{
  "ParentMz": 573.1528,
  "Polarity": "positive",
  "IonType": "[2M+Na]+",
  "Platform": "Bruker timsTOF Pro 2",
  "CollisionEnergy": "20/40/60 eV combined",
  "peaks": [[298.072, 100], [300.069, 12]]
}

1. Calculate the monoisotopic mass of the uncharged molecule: 275.0825
2. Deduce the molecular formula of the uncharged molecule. C14H14ClN3O
